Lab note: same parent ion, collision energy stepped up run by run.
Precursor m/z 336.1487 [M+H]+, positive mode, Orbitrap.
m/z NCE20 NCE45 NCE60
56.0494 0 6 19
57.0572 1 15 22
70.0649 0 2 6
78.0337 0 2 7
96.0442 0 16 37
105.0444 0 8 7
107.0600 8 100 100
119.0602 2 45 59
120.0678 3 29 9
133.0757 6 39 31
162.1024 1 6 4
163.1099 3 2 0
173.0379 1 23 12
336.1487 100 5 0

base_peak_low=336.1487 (C15H22N5O2S+); base_peak_high=107.0600 (C6H7N2+)
Formula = C15H21N5O2S
Smiles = Cc1nn(C)c(C)c1S(=O)(=O)N(C)C1CN(c2ccccn2)C1
